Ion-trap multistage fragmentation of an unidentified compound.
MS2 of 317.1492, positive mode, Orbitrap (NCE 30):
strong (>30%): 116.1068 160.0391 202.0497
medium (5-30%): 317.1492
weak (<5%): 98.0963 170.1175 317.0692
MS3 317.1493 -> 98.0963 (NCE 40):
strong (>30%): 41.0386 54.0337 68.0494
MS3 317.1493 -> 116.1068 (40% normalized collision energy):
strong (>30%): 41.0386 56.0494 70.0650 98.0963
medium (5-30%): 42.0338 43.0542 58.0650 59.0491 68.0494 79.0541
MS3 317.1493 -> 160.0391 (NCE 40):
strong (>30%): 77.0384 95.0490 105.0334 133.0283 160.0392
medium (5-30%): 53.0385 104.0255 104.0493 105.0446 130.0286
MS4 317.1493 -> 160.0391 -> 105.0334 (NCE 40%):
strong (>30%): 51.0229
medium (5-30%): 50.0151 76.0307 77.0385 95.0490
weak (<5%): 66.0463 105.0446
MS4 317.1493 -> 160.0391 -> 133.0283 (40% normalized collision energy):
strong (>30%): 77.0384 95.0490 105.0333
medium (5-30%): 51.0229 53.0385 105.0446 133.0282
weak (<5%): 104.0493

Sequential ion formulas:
C17H21N2O4+ -(C11H9NO4)-> C6H12N+
C17H21N2O4+ -(C11H7NO3)-> C6H14NO+
C17H21N2O4+ -(C8H15NO2)-> C9H6NO2+ -(C2HNO)-> C7H5O+
C17H21N2O4+ -(C8H15NO2)-> C9H6NO2+ -(CHN)-> C8H5O2+
Adduct: [M+H]+
Formula: C17H20N2O4
Smiles: CC1CN(C(=O)CCN2C(=O)c3ccccc3C2=O)CC(C)O1
